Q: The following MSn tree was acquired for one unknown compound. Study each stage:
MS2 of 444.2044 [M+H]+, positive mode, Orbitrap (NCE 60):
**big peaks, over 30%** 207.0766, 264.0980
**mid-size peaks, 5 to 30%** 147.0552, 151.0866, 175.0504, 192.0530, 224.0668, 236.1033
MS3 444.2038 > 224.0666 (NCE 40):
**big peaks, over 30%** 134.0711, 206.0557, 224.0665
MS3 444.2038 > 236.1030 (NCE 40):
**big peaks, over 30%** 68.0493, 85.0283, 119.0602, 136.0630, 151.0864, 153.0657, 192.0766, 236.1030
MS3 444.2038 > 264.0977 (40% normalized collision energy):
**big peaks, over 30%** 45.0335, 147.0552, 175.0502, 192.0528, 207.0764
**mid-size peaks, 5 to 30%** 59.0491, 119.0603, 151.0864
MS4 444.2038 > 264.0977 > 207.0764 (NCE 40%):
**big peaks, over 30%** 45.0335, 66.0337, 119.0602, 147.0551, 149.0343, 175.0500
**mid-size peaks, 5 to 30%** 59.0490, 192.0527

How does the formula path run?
C22H27FN5O4+ -(C11H13FN2O)-> C11H14N3O3+
C22H27FN5O4+ -(C10H13FN2)-> C12H14N3O4+ -(C2H3NO)-> C10H11N2O3+
Question: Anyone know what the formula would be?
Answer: C22H26FN5O4
Question: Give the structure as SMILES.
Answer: COCCn1c(C(=O)N2CCN(c3ccccc3F)CC2)cc2c(=O)n(C)c(=O)n(C)c21
